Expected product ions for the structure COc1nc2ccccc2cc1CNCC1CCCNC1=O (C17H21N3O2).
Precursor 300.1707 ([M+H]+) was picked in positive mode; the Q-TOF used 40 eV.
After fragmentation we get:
Major, above 30% of base peak: 142.066. Moderate, 5-30%: 115.055 / 172.076. Minor, below 5%: 116.050 / 140.050 / 144.081.
CCS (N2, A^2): 175.8
